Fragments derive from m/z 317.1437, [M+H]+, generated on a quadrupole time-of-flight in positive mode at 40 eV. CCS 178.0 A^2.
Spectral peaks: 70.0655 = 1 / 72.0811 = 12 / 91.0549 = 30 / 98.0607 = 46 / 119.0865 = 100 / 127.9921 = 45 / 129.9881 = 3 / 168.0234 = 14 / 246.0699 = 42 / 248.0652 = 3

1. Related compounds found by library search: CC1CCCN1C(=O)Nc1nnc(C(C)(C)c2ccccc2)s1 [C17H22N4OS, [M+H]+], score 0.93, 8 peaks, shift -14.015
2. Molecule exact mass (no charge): 316.1358
3. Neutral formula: C16H20N4OS
4. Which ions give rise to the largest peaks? 246.0699 C12H12N3OS+, 168.0234 C6H6N3OS+, 127.9921 C3H2N3OS+, 119.0865 C9H11+, 98.0607 C5H8NO+
5. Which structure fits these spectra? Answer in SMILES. CC(C)(c1ccccc1)c1nnc(NC(=O)N2CCCC2)s1
